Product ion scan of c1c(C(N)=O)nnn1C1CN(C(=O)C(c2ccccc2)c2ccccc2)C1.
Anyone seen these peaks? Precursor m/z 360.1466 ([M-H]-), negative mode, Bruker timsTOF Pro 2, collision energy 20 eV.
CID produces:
Intense, 30-100%	111.030, 360.146
Moderate, 5-30%	82.029, 83.028, 138.067, 164.044, 289.127
Ion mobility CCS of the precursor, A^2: 190.0
